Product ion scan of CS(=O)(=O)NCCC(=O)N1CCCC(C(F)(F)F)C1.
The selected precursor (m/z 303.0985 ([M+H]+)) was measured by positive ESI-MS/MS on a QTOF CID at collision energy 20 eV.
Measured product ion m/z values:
108.0118 ... 196
150.0227 ... 169
154.0845 ... 994
208.0950 ... 55
303.0991 ... 999
Collision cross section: 158.2
